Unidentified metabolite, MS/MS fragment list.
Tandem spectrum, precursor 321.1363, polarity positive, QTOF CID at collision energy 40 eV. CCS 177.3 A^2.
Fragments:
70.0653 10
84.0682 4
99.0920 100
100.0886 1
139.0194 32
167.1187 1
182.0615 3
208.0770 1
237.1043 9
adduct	[M+H]+
formula	C15H17FN4O3
name	3-fluoro-2-{4-[(3-methyl-1,2,4-oxadiazol-5-yl)methyl]piperazine-1-carbonyl}phenol
smiles	Cc1noc(CN2CCN(C(=O)c3c(O)cccc3F)CC2)n1
